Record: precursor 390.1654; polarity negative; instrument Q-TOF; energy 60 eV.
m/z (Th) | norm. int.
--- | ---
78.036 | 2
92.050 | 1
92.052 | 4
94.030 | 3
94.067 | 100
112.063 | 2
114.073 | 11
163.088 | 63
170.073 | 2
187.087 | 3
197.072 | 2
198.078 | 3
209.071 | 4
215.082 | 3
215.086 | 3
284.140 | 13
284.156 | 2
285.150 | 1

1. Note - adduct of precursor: [M+HCOO]-
2. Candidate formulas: C16H22F3N3O2 (+2.3 ppm), C9H19F4N9O (+6.7 ppm), C22H20FN3 (+8.9 ppm), C21H22F3N (-9.4 ppm), C16H28NO5P (-9.6 ppm); 47 CHNOPSFCl formulas within 10 ppm
3. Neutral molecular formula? C16H22F3N3O2
4. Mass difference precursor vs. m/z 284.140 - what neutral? CH5F3O2
5. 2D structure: CCC(CNC(=O)c1cncc(N2CCOCC2)c1)CC(F)(F)F
